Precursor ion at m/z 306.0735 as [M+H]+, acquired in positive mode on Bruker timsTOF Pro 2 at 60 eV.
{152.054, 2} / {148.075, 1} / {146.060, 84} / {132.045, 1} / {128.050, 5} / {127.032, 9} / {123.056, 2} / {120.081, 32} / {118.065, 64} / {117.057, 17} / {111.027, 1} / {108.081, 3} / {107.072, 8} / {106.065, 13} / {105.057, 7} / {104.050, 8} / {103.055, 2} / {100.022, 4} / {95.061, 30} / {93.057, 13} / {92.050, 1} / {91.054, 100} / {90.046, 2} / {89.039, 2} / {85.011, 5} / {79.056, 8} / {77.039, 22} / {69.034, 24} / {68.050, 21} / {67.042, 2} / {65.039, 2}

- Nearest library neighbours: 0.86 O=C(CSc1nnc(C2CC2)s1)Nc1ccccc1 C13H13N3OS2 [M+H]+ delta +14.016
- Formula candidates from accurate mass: C14H7N7O2 (+0.3 ppm), C14H15N3OS2 (+1.9 ppm), C13H20ClNOS2 (-4.1 ppm), C10H15ClF3NO4 (+6.7 ppm), C8H9F2N7O4 (-7.2 ppm); 61 CHNOPSFCl formulas within 10 ppm
- Which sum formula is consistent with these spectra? C14H15N3OS2
- What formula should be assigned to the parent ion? C14H16N3OS2+
- For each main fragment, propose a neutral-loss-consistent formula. 146.060 C9H8NO+, 120.081 C8H10N+, 118.065 C8H8N+, 117.057 C8H7N+, 106.065 C7H8N+, 93.057 C6H7N+, 91.054 C7H7+, 77.039 C6H5+
- Key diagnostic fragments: 77.039 = phenyl
- Does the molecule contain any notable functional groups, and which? amide, thioether, benzene ring
- What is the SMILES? CN(C(=O)CSc1nnc(C2CC2)s1)c1ccccc1
